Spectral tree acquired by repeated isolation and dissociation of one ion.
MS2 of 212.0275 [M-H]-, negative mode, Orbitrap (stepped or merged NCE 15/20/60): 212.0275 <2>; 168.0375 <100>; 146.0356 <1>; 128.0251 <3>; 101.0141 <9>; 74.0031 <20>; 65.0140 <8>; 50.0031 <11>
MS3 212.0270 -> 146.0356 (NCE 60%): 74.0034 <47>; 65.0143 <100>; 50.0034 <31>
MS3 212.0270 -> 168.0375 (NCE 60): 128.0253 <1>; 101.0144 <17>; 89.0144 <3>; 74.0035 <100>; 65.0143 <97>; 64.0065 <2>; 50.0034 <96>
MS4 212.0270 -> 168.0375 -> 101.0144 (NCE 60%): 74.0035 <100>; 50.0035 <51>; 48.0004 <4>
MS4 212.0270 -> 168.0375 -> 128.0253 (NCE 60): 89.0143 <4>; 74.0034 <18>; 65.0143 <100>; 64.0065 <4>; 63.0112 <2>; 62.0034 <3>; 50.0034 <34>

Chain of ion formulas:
C8H4F2N3O2- -(CF2O)-> C7H4N3O-
C8H4F2N3O2- -(CO2)-> C7H4F2N3- -(CH3F2N)-> C6HN2-
C8H4F2N3O2- -(CO2)-> C7H4F2N3- -(F2H2)-> C7H2N3-
1. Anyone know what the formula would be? C8H5F2N3O2
2. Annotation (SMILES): O=C(O)c1cc2nc(C(F)F)ccn2n1
3. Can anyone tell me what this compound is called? 5-(DIFLUOROMETHYL)PYRAZOLO[1,5-A]PYRIMIDINE-2-CARBOXYLIC ACID
